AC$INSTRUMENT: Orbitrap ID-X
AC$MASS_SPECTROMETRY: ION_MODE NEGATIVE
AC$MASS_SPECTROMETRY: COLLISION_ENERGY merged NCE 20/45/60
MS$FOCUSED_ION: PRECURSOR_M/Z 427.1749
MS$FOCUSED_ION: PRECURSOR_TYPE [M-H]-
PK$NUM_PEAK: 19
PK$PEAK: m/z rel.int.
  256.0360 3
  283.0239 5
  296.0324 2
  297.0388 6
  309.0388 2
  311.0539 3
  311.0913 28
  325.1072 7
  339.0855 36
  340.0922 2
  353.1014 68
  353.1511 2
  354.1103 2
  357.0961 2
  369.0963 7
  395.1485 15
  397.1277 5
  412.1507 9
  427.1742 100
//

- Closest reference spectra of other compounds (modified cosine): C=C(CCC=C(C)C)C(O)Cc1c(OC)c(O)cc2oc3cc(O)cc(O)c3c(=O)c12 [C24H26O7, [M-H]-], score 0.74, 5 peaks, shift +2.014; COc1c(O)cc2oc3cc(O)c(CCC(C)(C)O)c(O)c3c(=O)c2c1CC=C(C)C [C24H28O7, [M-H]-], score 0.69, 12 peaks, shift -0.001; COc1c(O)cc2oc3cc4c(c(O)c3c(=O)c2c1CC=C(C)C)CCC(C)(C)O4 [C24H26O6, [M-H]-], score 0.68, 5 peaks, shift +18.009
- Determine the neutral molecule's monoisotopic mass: 428.1835
- Which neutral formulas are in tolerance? C19H29ClN4O5 (-1.1 ppm), C24H28O7 (-3.1 ppm), C20H24F4N4O2 (-3.2 ppm); 75 CHNOPSFCl formulas within 5 ppm
- Top-ranked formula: C24H28O7
- The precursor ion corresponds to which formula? C24H27O7-
- Can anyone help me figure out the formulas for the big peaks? 412.1507 C23H24O7-, 395.1485 C23H23O6-, 353.1014 C20H17O6-, 339.0855 C19H15O6-, 311.0913 C18H15O5-
- Can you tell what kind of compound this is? 1-benzopyrans
- NP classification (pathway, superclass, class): Shikimates and Phenylpropanoids > Xanthones
- Functional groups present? phenol; alcohol; methoxy; benzene ring; prenyl
- Structure, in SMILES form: O(C)c1c(O)cc2oc3cc(O)c(CC=C(C)C)c(O)c3c(=O)c2c1CCC(C)(C)O
- Proper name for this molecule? Garcinone d
- Usual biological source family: Clusiaceae
